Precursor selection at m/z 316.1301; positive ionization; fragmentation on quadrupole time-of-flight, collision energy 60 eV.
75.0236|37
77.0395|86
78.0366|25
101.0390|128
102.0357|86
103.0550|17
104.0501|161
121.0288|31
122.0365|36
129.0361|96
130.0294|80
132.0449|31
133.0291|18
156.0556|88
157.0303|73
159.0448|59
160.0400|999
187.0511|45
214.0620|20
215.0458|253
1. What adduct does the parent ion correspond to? [M+H]+
2. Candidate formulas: C9H17N9O2S (+0.7 ppm), C16H17N3O4 (+2.9 ppm), C13H27ClFNS2 (-9.3 ppm), C9H22FN5O2S2 (+9.3 ppm); 44 CHNOPSFCl formulas within 10 ppm
3. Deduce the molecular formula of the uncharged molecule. C16H17N3O4
4. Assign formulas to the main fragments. 215.0458 C11H7N2O3+; 187.0511 C10H7N2O2+; 156.0556 C9H6N3+; 122.0365 C5H4N3O+; 121.0288 C7H5O2+; 77.0395 C6H5+; 75.0236 C6H3+
5. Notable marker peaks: 77.0395 = phenyl
6. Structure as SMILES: CC1(CNC(=O)c2cc(-c3ccc4c(c3)OCO4)n[nH]2)COC1
